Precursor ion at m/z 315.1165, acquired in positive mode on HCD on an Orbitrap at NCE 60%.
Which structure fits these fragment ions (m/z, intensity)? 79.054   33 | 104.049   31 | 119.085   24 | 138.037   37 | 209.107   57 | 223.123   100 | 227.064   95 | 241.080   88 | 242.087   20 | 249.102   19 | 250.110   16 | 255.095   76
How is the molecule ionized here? [M+H]+
Give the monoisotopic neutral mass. 314.1089
Fragment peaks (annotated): 255.095 C15H15N2S+, 241.080 C14H13N2S+, 227.064 C13H11N2S+, 209.107 C14H13N2+, 79.054 C6H7+
What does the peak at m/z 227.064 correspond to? C13H11N2S+
Loss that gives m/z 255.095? C2H4O2
What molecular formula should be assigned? C17H18N2O2S
Canonical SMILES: C1CCCc2nc(-c3ccccc3)nc(SCC(=O)OC)c21
